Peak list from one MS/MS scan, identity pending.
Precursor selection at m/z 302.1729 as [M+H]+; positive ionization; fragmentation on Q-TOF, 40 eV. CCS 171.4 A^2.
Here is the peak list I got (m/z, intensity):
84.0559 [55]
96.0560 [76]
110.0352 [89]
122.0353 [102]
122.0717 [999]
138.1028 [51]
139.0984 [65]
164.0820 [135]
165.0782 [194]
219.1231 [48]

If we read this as [M+H]+, the neutral should be 302.1729 - 1.0073 = 301.1656 Da.
Taking C14H19N7O from the 20 candidates at 10 ppm (+1.7 ppm error, RDBE 9).
Interpreting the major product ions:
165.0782 C7H9N4O+, loss of C7H11N3
164.0820 C8H10N3O+, loss of C6H10N4
139.0984 C6H11N4+, loss of C8H9N3O
122.0717 C6H8N3+, loss of C8H12N4O
122.0353 C5H4N3O+, loss of C9H16N4
110.0352 C4H4N3O+, loss of C10H16N4
96.0560 C4H6N3+, loss of C10H14N4O
Formula C14H19N7O - structure n1cnn2c1C(NC(=O)Nc1ccnn1C1CCC1)CCC2.
